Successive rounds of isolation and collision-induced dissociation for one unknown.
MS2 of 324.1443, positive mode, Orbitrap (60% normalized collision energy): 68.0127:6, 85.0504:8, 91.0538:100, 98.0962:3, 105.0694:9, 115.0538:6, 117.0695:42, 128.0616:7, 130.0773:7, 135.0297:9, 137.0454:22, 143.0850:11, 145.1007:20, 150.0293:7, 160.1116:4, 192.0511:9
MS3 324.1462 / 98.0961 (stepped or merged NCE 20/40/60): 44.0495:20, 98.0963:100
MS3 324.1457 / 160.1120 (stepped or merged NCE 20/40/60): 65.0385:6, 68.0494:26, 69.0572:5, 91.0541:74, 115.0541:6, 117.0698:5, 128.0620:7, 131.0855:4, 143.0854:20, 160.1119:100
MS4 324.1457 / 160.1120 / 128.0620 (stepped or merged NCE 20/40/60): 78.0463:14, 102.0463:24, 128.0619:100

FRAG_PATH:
C17H18N5O2+, minus C6H4N4O2 gives C11H14N+, minus CH6N gives C10H8+
{"adduct": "[M+H]+", "formula": "C17H17N5O2", "smiles": "O=C(c1cc(=O)n2[nH]cnc2n1)N1CCC(Cc2ccccc2)C1"}
